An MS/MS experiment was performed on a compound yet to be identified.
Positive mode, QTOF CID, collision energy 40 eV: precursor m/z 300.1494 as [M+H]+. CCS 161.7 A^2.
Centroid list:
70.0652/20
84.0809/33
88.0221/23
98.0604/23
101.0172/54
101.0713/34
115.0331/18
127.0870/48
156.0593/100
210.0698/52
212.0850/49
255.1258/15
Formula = C12H21N5O2S
Smiles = C1COC(CN(C)CC(N)=O)CN1c1nc(CC)ns1
